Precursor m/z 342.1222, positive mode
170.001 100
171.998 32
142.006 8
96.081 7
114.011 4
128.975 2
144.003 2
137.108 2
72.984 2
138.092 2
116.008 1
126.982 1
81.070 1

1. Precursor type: [M+H]+
2. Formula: C15H20ClN3O4
3. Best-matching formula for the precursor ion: C15H21ClN3O4+
4. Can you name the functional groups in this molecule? amide; alcohol; methoxy; pyridine; piperidine; aryl chloride
5. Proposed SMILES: c1(C(=O)N2CCCC(O)(CC(=O)NC)C2)cnc(OC)c(Cl)c1
6. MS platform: Bruker timsTOF Pro 2
7. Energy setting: 40 eV
8. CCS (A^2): 179.2
